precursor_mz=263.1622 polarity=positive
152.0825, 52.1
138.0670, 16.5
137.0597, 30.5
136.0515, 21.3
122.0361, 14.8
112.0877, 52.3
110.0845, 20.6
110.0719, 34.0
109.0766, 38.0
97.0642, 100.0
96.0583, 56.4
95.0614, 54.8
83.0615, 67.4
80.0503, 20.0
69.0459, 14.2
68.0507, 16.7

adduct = [M+H]+
neutral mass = 262.1542
formula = C12H18N6O
fragments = 152.0825 C7H10N3O+, 136.0515 C6H6N3O+, 112.0877 C5H10N3+, 110.0845 C6H10N2+, 110.0719 C5H8N3+, 109.0766 C6H9N2+, 95.0614 C5H7N2+, 83.0615 C4H7N2+
smiles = Cc1nn(C)c(C)c1NC(=O)Nc1cc(C)n(C)n1
name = 3-(1,5-dimethyl-1H-pyrazol-3-yl)-1-(1,3,5-trimethyl-1H-pyrazol-4-yl)urea
instrument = Bruker timsTOF Pro 2
collision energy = 60 eV
ccs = 167.0
